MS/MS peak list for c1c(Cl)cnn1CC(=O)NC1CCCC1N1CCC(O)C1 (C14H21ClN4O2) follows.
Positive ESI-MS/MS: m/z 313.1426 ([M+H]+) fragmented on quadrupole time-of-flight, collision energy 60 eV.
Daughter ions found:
115.0060; 1.00
103.0057; 0.06
96.0813; 0.14
87.9947; 0.10
84.0806; 0.23
79.0289; 0.10
67.0541; 0.24
CCS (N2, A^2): 174.6
